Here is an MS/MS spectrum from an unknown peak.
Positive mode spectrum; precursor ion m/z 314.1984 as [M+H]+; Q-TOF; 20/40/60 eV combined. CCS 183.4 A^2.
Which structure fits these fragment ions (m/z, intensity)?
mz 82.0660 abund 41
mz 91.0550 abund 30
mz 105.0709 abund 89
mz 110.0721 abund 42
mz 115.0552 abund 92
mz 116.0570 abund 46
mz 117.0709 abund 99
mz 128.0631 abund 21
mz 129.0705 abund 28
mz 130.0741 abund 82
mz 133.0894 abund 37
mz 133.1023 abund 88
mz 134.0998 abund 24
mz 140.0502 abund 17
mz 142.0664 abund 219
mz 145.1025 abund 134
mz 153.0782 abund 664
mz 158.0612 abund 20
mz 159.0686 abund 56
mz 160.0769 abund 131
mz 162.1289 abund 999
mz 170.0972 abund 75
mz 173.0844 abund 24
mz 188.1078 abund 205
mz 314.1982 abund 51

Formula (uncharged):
C17H23N5O
Output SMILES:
CCc1ccc2c(c1)CCN(C(=O)NCc1cn(CC)nn1)C2
